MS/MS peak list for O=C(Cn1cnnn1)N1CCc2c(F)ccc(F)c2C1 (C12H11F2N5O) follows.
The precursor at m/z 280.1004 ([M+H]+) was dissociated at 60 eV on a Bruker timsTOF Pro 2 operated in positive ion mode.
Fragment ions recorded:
101.039:30 119.029:25 126.028:27 127.037:60 133.045:49 141.052:50 148.058:22 151.037:79 153.040:100 153.053:18 166.047:72 168.063:30
Ion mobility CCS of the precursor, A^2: 252.6
